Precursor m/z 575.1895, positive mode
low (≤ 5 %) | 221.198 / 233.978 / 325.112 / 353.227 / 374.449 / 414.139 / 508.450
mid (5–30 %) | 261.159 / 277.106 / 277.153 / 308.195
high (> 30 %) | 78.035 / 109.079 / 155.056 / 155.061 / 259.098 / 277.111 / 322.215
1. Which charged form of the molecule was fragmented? [2M+Na]+
2. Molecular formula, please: C16H12N4O
3. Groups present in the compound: amide; pyridine
4. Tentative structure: O=C(Nc1ccc(-c2ccccn2)cn1)c1cccnc1
5. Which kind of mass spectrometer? Bruker timsTOF Pro 2
6. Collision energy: 60 eV
7. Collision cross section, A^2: 232.2
